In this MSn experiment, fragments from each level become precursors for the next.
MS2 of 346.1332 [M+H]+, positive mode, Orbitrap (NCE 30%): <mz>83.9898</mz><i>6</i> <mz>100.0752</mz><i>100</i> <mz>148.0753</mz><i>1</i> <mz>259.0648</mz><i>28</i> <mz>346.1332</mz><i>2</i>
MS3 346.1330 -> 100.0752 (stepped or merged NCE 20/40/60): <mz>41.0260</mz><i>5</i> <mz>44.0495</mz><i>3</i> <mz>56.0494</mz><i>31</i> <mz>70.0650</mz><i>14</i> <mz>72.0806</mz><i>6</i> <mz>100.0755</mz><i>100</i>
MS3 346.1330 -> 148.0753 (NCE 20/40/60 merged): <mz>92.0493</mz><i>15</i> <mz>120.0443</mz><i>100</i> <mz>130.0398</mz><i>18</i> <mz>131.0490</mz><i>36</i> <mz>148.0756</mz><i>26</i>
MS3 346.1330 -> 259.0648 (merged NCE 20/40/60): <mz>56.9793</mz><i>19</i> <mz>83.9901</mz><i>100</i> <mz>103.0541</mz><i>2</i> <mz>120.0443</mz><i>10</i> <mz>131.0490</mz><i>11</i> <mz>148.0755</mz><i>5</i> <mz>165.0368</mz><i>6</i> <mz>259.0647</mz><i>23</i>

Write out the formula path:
C16H20N5O2S+ -(C11H10N4OS)-> C5H10NO+
C16H20N5O2S+ -(C4H9NO)-> C12H11N4OS+
1. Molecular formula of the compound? C16H19N5O2S
2. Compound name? 6-(2-ethoxyphenyl)-3-(morpholin-4-ylmethyl)[1,2,4]triazolo[3,4-b][1,3,4]thiadiazole
3. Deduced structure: CCOc1ccccc1-c1nn2c(CN3CCOCC3)nnc2s1
